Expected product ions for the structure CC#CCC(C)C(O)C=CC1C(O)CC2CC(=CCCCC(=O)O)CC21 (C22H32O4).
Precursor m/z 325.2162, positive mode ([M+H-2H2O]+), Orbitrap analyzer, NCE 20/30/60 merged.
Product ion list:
strong (>30%): 91.0538 105.0695 155.0852 159.1167 183.1168 325.2161
medium (5-30%): 67.0539 79.0539 117.0695 119.0852 129.0695 131.0853 141.0695 142.0773 143.0853 145.1010 157.1010 167.0855 169.1011 197.1324
